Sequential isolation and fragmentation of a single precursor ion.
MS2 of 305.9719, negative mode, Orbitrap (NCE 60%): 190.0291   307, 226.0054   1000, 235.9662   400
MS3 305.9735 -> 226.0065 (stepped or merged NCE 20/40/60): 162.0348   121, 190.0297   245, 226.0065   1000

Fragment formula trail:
C14H6Cl2NO3- -(CHClO2)-> C13H5ClNO-
Which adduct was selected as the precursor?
[M-H]-
Molecular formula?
C14H7Cl2NO3
Canonical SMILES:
O=C(O)c1ccc(-c2nc3cc(Cl)cc(Cl)c3o2)cc1
